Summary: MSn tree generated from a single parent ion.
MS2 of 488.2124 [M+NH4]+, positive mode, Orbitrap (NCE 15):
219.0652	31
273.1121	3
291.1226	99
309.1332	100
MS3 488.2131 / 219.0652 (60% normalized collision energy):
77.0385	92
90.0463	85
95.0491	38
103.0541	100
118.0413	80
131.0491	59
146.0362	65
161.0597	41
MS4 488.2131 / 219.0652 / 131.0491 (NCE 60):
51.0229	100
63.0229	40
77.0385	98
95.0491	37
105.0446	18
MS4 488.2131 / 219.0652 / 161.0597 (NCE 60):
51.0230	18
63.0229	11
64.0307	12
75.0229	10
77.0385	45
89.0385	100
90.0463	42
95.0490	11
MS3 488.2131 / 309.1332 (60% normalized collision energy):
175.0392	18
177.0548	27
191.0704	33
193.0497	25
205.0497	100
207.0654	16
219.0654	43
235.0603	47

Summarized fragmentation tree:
C22H34NO11+, minus C10H23NO7 gives C12H11O4+, minus C3H4O3 gives C9H7O+
C22H34NO11+, minus C10H23NO7 gives C12H11O4+, minus C2H2O2 gives C10H9O2+
C22H34NO11+, minus C6H13NO5 gives C16H21O6+
Which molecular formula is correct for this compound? C22H30O11
Biosynthetic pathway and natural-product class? Shikimates and Phenylpropanoids / Coumarins
Structure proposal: COc1cc2oc(=O)ccc2c(OC)c1CC(O)C(C)(C)OC1OC(CO)C(O)C(O)C1O
Known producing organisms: Toddalia asiatica
